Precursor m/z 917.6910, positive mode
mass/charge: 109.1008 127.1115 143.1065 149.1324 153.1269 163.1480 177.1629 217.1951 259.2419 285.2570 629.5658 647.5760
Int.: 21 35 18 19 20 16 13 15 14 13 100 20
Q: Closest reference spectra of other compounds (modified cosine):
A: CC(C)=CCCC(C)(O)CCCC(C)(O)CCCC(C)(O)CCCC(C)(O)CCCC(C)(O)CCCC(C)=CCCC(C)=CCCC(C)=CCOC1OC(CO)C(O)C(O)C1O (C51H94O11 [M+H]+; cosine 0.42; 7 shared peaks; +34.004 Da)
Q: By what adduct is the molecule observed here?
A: [M+H]+
Q: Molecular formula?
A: C51H96O13
Q: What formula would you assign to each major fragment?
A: 217.1951 C16H25+, 177.1629 C13H21+, 153.1269 C10H17O+, 149.1324 C11H17+, 127.1115 C8H15O+, 109.1008 C8H13+
Q: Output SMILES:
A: C(CCC(C)(O)CCCC(C)(O)CCCC(C)(O)C(O)CCC(C)=CCCC(C)=CCOC1OC(CO)C(O)C(O)C1O)C(C)(O)CCCC(C)(O)CCCC(C)(O)CCC=C(C)C
Q: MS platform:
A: Orbitrap ID-X
Q: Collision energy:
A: 15% (normalized)
